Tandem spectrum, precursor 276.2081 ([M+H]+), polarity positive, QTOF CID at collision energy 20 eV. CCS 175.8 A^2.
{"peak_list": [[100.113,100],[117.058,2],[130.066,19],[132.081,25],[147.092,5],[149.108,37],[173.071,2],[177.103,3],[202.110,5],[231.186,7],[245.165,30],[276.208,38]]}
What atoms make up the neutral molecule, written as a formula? C16H25N3O. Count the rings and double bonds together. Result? 6. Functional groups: amide, secondary amine, pyridine. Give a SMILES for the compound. CNC(CC(C)C)C(=O)NC(c1ccncc1)C1CC1. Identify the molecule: (2S)-N-[cyclopropyl(pyridin-4-yl)methyl]-4-methyl-2-(methylamino)pentanamide.
